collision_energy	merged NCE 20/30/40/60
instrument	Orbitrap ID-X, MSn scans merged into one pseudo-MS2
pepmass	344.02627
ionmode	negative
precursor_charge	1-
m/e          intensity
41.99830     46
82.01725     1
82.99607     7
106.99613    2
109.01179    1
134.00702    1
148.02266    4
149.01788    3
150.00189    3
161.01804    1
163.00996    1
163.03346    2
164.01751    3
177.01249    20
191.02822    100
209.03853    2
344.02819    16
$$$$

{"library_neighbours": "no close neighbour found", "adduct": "[M-H]-", "neutral_mass": "345.0339", "formula": "C16H12ClN3O2S", "smiles": "O=C(Cn1cnc(-c2cccs2)cc1=O)Nc1ccccc1Cl"}
